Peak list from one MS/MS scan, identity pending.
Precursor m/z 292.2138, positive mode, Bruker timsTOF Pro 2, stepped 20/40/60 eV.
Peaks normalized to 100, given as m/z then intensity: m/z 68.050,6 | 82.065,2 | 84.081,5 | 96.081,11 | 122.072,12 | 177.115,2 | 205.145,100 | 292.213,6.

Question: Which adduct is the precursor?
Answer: [M+H]+
Question: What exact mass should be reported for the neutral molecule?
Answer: 291.2059
Question: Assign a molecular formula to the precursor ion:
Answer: C15H26N5O+
Question: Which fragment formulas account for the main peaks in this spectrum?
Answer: 205.145 C11H17N4+; 122.072 C6H8N3+; 96.081 C6H10N+
Question: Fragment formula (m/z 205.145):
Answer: C11H17N4+
Question: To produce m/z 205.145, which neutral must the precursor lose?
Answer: C4H9NO
Question: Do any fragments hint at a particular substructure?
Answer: 84.081 = tetrahydropyridinium (piperidine type)
Question: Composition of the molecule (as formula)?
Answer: C15H25N5O
Question: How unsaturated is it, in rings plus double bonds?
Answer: 6
Question: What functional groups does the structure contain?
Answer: amide, tertiary amine, piperidine
Question: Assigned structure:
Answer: CCNC(=O)CC1CCCCN1Cc1nc(C2CC2)n[nH]1
